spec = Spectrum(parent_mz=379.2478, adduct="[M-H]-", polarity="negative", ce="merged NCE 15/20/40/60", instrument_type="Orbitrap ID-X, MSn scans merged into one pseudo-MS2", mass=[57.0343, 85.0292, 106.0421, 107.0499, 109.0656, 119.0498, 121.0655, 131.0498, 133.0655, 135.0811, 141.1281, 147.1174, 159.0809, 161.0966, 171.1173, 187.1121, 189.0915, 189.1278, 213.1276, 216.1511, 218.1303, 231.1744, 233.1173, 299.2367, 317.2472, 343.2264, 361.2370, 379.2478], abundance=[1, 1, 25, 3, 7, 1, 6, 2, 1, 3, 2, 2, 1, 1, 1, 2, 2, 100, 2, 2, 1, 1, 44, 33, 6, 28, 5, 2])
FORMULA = C22H36O5
NAME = Limaprost
SMILES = CCCCC(C)CC(O)C=CC1C(O)CC(=O)C1CCCCC=CC(=O)O
